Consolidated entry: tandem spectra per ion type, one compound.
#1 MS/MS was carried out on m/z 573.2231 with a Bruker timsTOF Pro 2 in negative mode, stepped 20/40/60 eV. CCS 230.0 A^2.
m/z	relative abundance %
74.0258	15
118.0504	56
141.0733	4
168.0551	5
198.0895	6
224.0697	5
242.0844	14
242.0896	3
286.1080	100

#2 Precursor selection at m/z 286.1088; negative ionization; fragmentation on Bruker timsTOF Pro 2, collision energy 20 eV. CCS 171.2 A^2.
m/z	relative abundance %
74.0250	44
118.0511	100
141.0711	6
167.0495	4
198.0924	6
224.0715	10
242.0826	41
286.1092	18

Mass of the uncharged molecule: 287.1152 from 573.2231 as [2M-H]-; 287.1161 from 286.1088 as [M-H]-.
{"formula": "C16H17NO4", "fragments": "from the [2M-H]- precursor, 286.1080 C16H16NO4-; 242.0844 C14H12NO3-; 224.0697 C14H10NO2-; 118.0504 C4H8NO3-; 74.0258 C2H4NO2-", "smiles": "CC(O)C(NC(=O)Cc1cccc2ccccc12)C(=O)O"}
